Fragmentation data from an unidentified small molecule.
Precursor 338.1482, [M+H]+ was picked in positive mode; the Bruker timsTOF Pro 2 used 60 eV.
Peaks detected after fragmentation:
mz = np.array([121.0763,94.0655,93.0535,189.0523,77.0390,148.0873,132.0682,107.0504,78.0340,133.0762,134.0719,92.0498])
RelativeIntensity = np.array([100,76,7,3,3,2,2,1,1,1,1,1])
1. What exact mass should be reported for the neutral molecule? 337.1402
2. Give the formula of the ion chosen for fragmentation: C17H19F3N3O+
3. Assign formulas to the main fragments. 189.0523 C9H8F3O+, 121.0763 C7H9N2+, 94.0655 C6H8N+
4. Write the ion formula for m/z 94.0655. C6H8N+
5. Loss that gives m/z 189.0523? C8H11N3
6. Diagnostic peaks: 77.0390 = phenyl
7. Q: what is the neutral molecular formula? C17H18F3N3O
8. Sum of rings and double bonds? 9
9. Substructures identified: tertiary amine; aniline nitrogen; benzene ring; pyridine; trifluoromethyl
10. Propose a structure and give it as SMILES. Nc1ccnc2c1CN(Cc1ccc(OCC(F)(F)F)cc1)CC2
